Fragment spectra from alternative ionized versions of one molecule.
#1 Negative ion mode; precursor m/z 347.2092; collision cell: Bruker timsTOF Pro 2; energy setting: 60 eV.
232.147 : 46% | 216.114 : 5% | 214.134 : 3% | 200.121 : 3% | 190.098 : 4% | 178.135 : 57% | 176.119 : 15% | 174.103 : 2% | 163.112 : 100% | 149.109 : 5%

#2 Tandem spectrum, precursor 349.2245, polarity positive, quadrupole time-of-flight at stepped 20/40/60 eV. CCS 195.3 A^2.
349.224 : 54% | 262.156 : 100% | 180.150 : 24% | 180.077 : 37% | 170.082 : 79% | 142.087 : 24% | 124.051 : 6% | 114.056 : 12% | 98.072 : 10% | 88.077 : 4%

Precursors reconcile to 348.2165 from 347.2092 as [M-H]-; 348.2172 from 349.2245 as [M+H]+.
Q: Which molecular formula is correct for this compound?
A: C18H28N4O3
Q: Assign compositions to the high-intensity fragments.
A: from the [M-H]- precursor, 232.147 C13H18N3O-; 216.114 C12H14N3O-; 178.135 C10H16N3-; 176.119 C10H14N3-; 149.109 C9H13N2-
Q: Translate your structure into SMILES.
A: Cn1nc(C2CCCCC2)cc1NC(=O)CCC(=O)N1CCOCC1
